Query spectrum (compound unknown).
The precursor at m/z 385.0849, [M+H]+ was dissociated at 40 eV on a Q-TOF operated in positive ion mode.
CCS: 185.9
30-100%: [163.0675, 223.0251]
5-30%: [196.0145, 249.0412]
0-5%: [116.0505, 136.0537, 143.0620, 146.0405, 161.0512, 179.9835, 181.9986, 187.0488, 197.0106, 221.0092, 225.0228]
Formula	C17H13ClF4N4
Smiles	N#Cc1ccc(N2CCN(c3ncc(C(F)(F)F)cc3Cl)CC2)c(F)c1
Name	4-{4-[3-chloro-5-(trifluoromethyl)pyridin-2-yl]piperazin-1-yl}-3-fluorobenzonitrile
